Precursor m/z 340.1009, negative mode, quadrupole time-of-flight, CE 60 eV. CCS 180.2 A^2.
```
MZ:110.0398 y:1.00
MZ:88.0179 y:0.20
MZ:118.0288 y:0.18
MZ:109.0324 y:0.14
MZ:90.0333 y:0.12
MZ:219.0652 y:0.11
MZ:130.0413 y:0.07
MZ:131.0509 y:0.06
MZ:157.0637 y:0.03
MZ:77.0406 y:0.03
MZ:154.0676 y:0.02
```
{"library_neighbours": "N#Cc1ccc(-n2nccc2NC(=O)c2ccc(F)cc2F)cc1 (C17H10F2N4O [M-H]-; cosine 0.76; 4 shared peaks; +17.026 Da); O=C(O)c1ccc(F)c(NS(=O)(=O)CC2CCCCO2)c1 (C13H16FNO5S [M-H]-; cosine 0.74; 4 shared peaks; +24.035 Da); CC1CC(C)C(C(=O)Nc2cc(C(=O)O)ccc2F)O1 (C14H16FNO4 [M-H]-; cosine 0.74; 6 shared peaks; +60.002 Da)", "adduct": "[M-H]-", "formula": "C19H16FNO4", "fragments": "130.0413 C9H6O-; 118.0288 C7H4NO-; 110.0398 C6H5FN-; 90.0333 C6H4N-; 88.0179 C6H2N-", "groups": "carboxylic acid, amide, benzene ring, aryl fluoride", "smiles": "O=C(O)c1ccc(F)c(NC(=O)C2CC23CCOc2ccccc23)c1"}
